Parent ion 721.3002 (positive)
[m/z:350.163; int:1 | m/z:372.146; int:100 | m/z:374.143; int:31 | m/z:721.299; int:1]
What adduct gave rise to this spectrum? [2M+Na]+
Candidate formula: C18H24ClN3O2
Which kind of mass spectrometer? Bruker timsTOF Pro 2
Energy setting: 20 eV
CCS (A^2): 261.6
